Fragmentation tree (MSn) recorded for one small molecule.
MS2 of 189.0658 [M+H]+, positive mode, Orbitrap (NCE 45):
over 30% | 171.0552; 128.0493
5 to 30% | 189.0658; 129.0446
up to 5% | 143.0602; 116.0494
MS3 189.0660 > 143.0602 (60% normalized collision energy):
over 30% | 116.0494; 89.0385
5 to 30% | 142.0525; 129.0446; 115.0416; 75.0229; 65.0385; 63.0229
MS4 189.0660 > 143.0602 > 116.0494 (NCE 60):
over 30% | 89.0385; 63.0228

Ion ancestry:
C10H9N2O2+ -(CH2O2)-> C9H7N2+ -(CHN)-> C8H6N+
Formula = C10H8N2O2
Smiles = Nc1c(C(=O)O)cnc2ccccc12
Name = 4-aminoquinoline-3-carboxylic Acid
